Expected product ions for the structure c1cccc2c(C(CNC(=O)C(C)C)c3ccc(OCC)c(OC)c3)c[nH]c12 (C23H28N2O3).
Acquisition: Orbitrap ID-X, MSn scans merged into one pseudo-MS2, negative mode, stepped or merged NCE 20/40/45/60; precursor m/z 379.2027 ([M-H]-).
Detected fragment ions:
strong (>30%): 206.0602 207.0680 235.0628 236.0706 250.0861 [C16H12NO2-] 379.2003 [C23H27N2O3-]
medium (5-30%): 86.0605 [C4H8NO-] 119.0135 [C7H3O2-] 178.0655 179.0733 208.0758 234.0550
